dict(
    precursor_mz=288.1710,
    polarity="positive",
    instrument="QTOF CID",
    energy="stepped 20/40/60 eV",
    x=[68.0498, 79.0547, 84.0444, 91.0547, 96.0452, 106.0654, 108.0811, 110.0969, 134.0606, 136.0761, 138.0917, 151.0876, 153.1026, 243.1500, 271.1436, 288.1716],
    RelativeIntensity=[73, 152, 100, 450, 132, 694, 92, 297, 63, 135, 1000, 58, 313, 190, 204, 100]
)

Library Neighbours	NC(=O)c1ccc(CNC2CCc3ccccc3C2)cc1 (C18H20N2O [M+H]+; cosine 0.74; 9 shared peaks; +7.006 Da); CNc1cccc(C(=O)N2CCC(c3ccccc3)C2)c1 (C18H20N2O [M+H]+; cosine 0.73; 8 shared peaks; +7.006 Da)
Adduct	[M+H]+
Candidate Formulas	C7H23FN7O2P (+0.8 ppm), C16H21N3O2 (+1.2 ppm), C14H20F3N3 (+9.7 ppm); 14 CHNOPSFCl formulas within 10 ppm
Formula	C16H21N3O2
Fragments	138.0917 C8H12NO+, 106.0654 C7H8N+, 91.0547 C7H7+
Diagnostic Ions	91.0547 = benzyl/tropylium
Smiles	CC1CC1N1CC(NC(=O)C(N)c2ccccc2)CC1=O
